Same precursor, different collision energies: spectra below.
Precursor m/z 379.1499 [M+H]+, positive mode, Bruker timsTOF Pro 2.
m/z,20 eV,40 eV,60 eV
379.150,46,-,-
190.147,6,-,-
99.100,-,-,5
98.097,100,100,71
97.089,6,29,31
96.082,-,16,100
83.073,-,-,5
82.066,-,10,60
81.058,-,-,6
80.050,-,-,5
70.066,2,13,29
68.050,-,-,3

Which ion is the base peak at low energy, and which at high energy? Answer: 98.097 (C6H12N+) and 96.082 (C6H10N+), respectively.
Question: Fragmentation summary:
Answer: 98.097 C6H12N+, 96.082 C6H10N+, 82.066 C5H8N+, 70.066 C4H8N+
Question: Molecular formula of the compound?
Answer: C19H23FN2O3S
Question: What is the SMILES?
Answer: COc1ccc(S(=O)(=O)N(c2ccccc2)C2CCN(C)CC2)cc1F
